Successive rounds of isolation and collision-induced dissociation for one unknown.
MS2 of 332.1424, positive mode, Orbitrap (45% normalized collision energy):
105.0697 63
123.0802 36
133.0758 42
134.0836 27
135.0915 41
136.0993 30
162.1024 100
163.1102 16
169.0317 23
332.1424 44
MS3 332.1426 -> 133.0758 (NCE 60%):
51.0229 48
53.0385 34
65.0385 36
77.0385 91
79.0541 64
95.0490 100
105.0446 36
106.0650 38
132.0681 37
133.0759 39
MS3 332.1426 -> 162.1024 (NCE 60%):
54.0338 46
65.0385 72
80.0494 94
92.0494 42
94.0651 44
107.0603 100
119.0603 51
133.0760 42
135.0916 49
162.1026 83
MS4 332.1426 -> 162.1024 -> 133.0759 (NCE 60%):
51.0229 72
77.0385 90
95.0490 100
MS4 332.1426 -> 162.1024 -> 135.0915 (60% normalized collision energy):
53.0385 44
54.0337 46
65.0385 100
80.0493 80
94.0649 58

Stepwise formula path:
C17H22N3O2S+ -(C9H13NO2S)-> C8H9N2+
C17H22N3O2S+ -(C8H10O2S)-> C9H12N3+ -(CH3N)-> C8H9N2+
C17H22N3O2S+ -(C8H10O2S)-> C9H12N3+ -(CHN)-> C8H11N2+
ADDUCT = [M+H]+
FORMULA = C17H21N3O2S
SMILES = C1Cc2nn3c(c2C1)CN(S(=O)(=O)c1cc(C)ccc1C)CC3
